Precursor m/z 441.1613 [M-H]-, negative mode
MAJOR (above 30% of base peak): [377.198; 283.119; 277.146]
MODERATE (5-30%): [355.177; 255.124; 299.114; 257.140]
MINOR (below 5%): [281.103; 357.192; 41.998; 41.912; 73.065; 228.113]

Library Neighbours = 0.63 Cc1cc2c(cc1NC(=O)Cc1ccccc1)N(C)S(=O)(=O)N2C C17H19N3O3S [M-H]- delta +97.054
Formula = C19H27FN4O5S
Neutral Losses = O2S (sulfur dioxide) to 377.198
Diagnostic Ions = 41.998 = cyanate
Smiles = CN1c2cc(F)c(NC(=O)C3CCCN(C(=O)OC(C)(C)C)C3)cc2N(C)S1(=O)=O
Instrument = Orbitrap ID-X
Collision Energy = NCE 30%
